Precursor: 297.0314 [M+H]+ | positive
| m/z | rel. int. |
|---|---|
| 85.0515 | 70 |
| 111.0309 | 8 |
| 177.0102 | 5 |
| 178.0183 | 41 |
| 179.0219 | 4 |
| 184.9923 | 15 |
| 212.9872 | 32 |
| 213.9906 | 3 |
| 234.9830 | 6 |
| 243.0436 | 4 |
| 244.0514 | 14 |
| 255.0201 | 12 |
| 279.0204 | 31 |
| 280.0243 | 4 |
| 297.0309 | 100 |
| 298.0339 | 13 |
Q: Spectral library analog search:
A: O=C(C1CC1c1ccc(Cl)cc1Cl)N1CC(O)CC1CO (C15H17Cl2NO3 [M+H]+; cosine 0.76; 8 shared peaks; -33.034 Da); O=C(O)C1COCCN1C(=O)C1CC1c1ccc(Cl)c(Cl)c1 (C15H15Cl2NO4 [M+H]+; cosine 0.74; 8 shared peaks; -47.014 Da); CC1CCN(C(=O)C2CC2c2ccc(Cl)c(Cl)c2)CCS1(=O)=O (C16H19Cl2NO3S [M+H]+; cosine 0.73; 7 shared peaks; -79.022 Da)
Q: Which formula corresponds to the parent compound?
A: C12H10Cl2N4O
Q: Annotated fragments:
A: 279.0204 C12H9Cl2N4+, 244.0514 C12H9ClN4+, 212.9872 C10H7Cl2O+, 184.9923 C9H7Cl2+, 85.0515 C2H5N4+
Q: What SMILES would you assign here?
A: O=C(Nc1nnc[nH]1)C1CC1c1ccc(Cl)c(Cl)c1
Q: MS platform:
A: Bruker timsTOF Pro 2
Q: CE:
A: 20 eV
Q: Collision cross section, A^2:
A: 177.7
